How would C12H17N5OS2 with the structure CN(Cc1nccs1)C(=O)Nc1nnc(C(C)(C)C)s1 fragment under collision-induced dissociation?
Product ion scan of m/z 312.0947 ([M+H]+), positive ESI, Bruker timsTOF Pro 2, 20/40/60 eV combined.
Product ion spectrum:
# High [>30%]
86.0066 [C3H4NS+] 129.0488 [C5H9N2S+] 184.0545 [C7H10N3OS+]
# Mid [5-30%]
127.9917 [C3H2N3OS+]
# Low [<5%]
69.0092 [C2HN2O+] 98.0066 [C4H4NS+] 141.0486 [C6H9N2S+]
